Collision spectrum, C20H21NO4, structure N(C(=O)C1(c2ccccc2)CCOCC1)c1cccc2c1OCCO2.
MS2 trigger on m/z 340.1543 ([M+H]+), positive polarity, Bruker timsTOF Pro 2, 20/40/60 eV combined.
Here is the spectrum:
91.0545 36
103.0548 15
105.0702 15
117.0705 16
131.0863 34
143.0864 19
152.0716 13
161.0967 100
CCS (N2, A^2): 175.2
